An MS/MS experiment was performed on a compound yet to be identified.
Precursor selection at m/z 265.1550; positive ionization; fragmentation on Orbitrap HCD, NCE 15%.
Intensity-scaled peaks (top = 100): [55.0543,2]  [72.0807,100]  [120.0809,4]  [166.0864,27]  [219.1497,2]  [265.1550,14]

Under [M+H]+, neutral M equals 265.1550 - 1.0073 = 264.1477 Da.
Only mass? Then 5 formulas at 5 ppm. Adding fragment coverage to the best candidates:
C14H20N2O3 +1.3 ppm, 100%
C7H20N8OS -1.3 ppm, 75%
C12H22F2N2S +2.1 ppm, 75%
A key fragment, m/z 120.0809, matches C8H10N+ derived from C14H20N2O3 and has no counterpart in C7H20N8OS.
The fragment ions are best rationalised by C14H20N2O3 (delta +1.3 ppm, RDBE 6).
Diagnostic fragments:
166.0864 C9H12NO2+, loss of C5H9NO
120.0809 C8H10N+, loss of C6H11NO3; phenylalanine immonium
72.0807 C4H10N+, loss of C10H11NO3; valine immonium
Result: H-val-phe-oh | C14H20N2O3 | CC(C)C(N)C(=O)NC(Cc1ccccc1)C(=O)O
